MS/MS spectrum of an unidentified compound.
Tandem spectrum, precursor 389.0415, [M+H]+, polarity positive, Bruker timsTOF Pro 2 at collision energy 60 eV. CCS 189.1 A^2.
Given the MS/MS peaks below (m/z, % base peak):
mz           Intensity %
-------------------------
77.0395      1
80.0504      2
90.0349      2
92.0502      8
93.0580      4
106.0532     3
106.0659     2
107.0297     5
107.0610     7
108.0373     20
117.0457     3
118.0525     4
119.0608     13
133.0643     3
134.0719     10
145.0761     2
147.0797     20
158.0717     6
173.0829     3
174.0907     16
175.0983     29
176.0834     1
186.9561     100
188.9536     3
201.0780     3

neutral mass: 388.0335
precursor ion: C17H15BrFN4O+
fragments: 186.9561 C7H5BrF+; 175.0983 C9H11N4+; 158.0717 C9H8N3+; 108.0373 C7H5F+; 107.0297 C7H4F+
formula: C17H14BrFN4O
rdbe: 12
groups: amide; benzene ring; aryl fluoride; aryl bromide
smiles: Cc1nc(-c2cccc(NC(=O)Cc3cc(F)ccc3Br)c2)n[nH]1
